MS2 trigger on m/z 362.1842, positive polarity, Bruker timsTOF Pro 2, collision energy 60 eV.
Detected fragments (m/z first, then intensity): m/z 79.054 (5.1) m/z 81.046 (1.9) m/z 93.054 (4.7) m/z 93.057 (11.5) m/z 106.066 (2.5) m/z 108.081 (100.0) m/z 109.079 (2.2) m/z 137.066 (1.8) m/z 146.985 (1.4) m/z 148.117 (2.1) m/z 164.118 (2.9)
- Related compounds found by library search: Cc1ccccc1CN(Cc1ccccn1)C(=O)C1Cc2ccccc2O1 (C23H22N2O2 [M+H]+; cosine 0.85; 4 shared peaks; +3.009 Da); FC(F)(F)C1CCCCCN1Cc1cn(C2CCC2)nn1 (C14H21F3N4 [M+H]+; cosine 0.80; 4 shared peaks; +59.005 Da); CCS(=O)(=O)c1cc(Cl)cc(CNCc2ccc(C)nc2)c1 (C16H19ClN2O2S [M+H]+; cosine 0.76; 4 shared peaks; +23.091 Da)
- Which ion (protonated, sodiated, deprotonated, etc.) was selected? [M+Na]+
- Neutral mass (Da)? 339.1947
- Formula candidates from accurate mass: C20H25N3O2 (+0.9 ppm), C19H30ClNO2 (-4.5 ppm), C13H30N3O5P (+7.9 ppm), C17H29N3O2S (-9.0 ppm), C12H26FN5O5 (+9.4 ppm); 29 CHNOPSFCl formulas within 10 ppm
- Which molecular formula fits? C20H25N3O2
- Total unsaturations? 10
- Structure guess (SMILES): Cc1ccc(CN2C(=O)CCC2C(=O)NCc2ccc(C)n2C)cc1
- Give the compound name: N-[(1,5-dimethyl-1H-pyrrol-2-yl)methyl]-1-[(4-methylphenyl)methyl]-5-oxopyrrolidine-2-carboxamide
